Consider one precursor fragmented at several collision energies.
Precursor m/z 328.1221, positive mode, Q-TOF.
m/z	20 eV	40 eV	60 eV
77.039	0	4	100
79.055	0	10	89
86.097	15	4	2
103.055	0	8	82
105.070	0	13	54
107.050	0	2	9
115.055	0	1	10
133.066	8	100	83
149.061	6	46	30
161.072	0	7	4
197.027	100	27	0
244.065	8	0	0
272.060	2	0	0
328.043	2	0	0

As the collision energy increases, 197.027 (C9H9O3S+) gives way to 77.039 (C6H5+) as the dominant ion.
Question: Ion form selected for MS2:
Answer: [M+H]+
Question: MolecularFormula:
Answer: C15H21NO5S
Question: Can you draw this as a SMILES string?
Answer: CCC(C)N(CC(=O)O)S(=O)(=O)c1ccc2c(c1)CC(C)O2
